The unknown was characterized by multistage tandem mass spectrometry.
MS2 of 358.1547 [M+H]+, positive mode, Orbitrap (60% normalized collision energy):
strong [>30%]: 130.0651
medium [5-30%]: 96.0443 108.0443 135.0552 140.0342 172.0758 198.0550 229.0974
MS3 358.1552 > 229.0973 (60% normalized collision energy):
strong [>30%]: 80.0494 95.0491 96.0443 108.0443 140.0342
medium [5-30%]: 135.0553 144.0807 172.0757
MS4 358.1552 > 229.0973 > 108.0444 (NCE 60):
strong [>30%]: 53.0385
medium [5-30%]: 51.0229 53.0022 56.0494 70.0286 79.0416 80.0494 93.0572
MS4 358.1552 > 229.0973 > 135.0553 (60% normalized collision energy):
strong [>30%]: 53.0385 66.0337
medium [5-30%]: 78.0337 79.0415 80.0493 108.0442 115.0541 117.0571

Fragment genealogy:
C22H20N3O2+ -(C9H7N)-> C13H13N2O2+ -(C7H7NO)-> C6H6NO+
C22H20N3O2+ -(C9H7N)-> C13H13N2O2+ -(C6H6O)-> C7H7N2O+
Identify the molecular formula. C22H19N3O2
SMILES: O(c1ccccc1)c1ccncc1C(=O)N(C)Cc1cc2ccccc2[nH]1
